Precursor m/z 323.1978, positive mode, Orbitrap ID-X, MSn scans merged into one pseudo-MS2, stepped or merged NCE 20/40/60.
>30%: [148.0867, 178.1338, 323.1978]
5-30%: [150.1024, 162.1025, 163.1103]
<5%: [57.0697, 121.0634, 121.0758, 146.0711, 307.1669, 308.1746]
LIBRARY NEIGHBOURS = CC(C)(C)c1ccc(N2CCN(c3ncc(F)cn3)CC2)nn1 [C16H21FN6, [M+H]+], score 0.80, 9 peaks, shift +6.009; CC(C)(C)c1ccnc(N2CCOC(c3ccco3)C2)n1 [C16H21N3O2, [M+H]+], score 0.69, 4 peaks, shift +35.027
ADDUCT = [M+H]+
CANDIDATE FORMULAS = C18H22N6 (-0.2 ppm), C14H27FN2O5 (+0.4 ppm), C15H31FN2S2 (-2.3 ppm), C15H23FN6O (-3.8 ppm); 13 CHNOPSFCl formulas within 5 ppm
FORMULA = C18H22N6
FRAGMENTS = 308.1746 C17H20N6+; 307.1669 C17H19N6+; 178.1338 C10H16N3+; 163.1103 C9H13N3+; 162.1025 C9H12N3+; 150.1024 C8H12N3+; 148.0867 C8H10N3+; 57.0697 C4H9+
DIAGNOSTIC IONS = 57.0697 = butyl cation
SMILES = N1(c2ccc(C(C)(C)C)nn2)CCN(c2ccc(C#N)nc2)CC1
